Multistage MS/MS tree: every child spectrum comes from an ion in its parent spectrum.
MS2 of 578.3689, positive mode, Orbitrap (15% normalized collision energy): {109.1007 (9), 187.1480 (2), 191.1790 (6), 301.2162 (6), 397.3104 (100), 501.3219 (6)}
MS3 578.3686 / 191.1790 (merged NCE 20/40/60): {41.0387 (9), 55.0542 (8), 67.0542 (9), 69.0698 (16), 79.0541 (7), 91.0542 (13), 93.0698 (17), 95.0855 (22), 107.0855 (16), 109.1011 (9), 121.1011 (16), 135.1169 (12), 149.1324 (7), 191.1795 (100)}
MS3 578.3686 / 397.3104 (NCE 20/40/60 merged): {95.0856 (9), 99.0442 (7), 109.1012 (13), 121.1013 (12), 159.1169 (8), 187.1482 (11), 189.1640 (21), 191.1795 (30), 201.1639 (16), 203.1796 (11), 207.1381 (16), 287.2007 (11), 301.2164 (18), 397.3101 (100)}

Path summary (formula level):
C32H52NO8+, minus C18H29NO8 gives C14H23+
C32H52NO8+, minus C5H11NO6 gives C27H41O2+
Q: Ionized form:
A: [M+NH4]+
Q: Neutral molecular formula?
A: C32H48O8
Q: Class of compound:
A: Triterpenoids
Q: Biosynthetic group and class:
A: Terpenoids > Triterpenoids
Q: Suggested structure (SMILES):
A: CC(=O)OC1CC2C3(C)CCC(OC(=O)CC(=O)O)C(C)(C)C3CCC2(C)C2(C)CCC(C3(C)CCC(=O)O3)C12
